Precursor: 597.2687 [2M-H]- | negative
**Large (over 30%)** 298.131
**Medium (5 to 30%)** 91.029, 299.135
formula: C15H17N5O2
smiles: Cc1c(C2OCCC2NC(=O)c2ccc(C#N)[nH]2)cnn1C
name: 5-cyano-N-[(2R,3S)-2-(1,5-dimethyl-1H-pyrazol-4-yl)oxolan-3-yl]-1H-pyrrole-2-carboxamide
instrument: Bruker timsTOF Pro 2
collision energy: 20/40/60 eV combined
ccs: 225.7
